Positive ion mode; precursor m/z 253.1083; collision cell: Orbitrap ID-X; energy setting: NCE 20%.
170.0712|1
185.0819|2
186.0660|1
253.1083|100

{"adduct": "[M+H]+", "formula": "C14H12N4O", "rdbe": "11", "smiles": "c1cc(-c2noc(C3CC3)n2)cc(-n2ccnc2)c1"}
